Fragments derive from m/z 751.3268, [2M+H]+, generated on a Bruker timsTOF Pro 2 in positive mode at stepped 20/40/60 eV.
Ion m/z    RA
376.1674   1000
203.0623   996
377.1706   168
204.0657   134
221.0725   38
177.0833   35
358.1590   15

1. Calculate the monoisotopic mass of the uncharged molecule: 375.1594
2. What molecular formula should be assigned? C19H22FN3O4
3. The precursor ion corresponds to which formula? C38H45F2N6O8+
4. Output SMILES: Cc1c(C(=O)N(CCC(=O)O)C2CCOCC2)cnn1-c1ccccc1F
